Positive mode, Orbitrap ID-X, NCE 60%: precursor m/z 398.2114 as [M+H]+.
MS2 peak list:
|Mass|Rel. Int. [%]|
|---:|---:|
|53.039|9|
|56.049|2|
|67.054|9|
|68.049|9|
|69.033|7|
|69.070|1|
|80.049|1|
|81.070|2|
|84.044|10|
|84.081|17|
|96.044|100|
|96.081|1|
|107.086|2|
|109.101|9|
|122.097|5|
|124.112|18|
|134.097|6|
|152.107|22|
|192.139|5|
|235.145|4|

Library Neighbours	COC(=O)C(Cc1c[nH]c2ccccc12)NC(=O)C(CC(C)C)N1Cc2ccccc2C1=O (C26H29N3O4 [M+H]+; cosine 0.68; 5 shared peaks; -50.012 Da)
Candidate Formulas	C19H28F5NO2 (+0.3 ppm), C19H31N3O4S (+1.5 ppm), C21H33Cl2N3 (-2.6 ppm), C24H28FNO3 (-3.0 ppm), C20H24FN7O (+3.7 ppm); 35 CHNOPSFCl formulas within 5 ppm
Formula	C19H31N3O4S
Rdbe	6
Class	Pyrrolidines / N-acylpyrrolidines
Smiles	CC(C)C1C(=O)N(S(C)(=O)=O)C2CCN(C(=O)C=CCN3CCCCC3)C12
